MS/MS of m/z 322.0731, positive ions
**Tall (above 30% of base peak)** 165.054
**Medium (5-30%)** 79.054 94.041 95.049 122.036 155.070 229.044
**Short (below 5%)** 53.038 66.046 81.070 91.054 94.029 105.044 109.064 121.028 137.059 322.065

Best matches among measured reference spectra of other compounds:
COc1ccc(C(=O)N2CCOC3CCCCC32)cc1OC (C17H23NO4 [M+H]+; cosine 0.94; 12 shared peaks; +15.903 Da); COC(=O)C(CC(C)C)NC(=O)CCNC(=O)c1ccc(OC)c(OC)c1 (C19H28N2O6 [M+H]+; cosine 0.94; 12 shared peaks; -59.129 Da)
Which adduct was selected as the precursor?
[M+H]+
What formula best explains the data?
C15H15NO5S
Anyone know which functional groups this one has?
ester, amide, methoxy, benzene ring, thiophene
SMILES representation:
COC(=O)c1sccc1NC(=O)c1ccc(OC)c(OC)c1
Instrument:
Orbitrap ID-X
Which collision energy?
merged NCE 20/30/60
